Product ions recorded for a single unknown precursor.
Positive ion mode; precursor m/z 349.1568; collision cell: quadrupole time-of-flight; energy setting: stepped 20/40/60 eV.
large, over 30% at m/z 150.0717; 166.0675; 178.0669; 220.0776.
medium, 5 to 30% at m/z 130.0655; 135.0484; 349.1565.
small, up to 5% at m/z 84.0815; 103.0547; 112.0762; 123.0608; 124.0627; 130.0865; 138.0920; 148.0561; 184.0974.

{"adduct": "[M+H]+", "neutral_mass": "348.1485", "precursor_ion": "C18H22FN2O4+", "fragments": "220.0776 C12H11FNO2+; 178.0669 C10H9FNO+; 166.0675 C9H9FNO+; 150.0717 C9H9FN+; 130.0655 C9H8N+", "diagnostic_ions": "84.0815 = tetrahydropyridinium (piperidine type)", "formula": "C18H21FN2O4", "rdbe": "9", "groups": "carboxylic acid, amide, lactam, benzene ring, piperidine, aryl fluoride", "smiles": "O=C(O)C1CCCN(C(=O)CCN2C(=O)CCc3cc(F)ccc32)C1"}
